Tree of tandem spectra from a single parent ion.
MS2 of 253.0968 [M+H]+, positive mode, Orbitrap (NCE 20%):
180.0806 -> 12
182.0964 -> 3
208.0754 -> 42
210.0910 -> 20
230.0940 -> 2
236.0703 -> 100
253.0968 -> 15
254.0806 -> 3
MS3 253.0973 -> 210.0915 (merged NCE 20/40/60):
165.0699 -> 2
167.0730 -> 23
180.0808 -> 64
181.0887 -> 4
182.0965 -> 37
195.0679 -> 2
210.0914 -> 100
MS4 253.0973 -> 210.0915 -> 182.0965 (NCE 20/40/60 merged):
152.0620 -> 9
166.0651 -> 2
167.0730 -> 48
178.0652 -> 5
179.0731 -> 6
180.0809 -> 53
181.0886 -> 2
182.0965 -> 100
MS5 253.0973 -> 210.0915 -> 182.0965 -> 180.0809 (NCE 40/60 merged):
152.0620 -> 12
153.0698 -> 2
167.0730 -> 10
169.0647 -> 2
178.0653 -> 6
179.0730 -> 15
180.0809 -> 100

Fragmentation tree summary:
C15H13N2O2+ -(CHNO)-> C14H12NO+ -(CO)-> C13H12N+ -(H2)-> C13H10N+
Formula	C15H12N2O2
Class	Benzazepines / Dibenzazepines
Smiles	c1cccc2c1N(C(N)=O)c1ccccc1C(=O)C2
Name	Oxcarbazepine
